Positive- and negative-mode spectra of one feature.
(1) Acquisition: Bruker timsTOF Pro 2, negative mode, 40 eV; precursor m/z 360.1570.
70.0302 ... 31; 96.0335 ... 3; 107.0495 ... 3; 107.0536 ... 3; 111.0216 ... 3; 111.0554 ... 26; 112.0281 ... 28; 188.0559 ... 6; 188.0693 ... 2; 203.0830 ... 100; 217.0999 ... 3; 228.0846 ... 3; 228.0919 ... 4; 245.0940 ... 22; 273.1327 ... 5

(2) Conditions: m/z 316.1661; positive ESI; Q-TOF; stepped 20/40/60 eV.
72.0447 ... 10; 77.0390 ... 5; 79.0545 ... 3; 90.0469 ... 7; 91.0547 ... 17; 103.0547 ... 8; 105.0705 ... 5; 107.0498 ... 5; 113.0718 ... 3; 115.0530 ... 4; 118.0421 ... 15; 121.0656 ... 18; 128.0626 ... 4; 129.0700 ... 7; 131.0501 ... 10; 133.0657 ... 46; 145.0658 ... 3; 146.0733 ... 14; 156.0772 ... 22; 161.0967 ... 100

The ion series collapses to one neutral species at 315.1588 from 360.1570 as [M+HCOO]-; 315.1588 from 316.1661 as [M+H]+.
1. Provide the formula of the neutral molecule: C17H21N3O3
2. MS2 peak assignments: from the [M+H]+ precursor, 161.0967 C11H13O+, 156.0772 C6H10N3O2+, 133.0657 C9H9O+, 121.0656 C8H9O+, 91.0547 C7H7+
3. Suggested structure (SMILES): COc1cccc(C2(NC(=O)Nc3c(C)noc3C)CCC2)c1
